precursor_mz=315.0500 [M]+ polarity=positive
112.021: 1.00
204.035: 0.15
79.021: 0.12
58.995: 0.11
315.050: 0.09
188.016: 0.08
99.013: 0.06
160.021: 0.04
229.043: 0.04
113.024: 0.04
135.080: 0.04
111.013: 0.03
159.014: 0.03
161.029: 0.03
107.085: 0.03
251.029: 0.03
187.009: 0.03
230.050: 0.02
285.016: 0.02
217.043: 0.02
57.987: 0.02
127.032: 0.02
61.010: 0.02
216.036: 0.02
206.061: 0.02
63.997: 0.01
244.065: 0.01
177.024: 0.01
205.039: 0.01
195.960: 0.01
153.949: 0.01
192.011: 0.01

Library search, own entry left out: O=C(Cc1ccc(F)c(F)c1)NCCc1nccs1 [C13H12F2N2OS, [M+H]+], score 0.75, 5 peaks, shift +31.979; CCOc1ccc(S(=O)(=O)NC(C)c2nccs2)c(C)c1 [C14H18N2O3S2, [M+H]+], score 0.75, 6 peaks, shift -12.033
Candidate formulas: C12H14NO7P (-0.8 ppm), C15H13N3OS2 (+1.7 ppm), C8H14ClF4NO5 (+2.8 ppm), C12H11F6NS (-3.5 ppm), C9H15FNO8P (-4.4 ppm); 37 CHNOPSFCl formulas within 5 ppm
What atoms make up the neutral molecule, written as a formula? C15H13N3OS2
Any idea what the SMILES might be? O=C(NCCc1nccs1)c1cnc2c(S)cccc2c1
MS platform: Orbitrap ID-X
Which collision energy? merged NCE 20/30/60
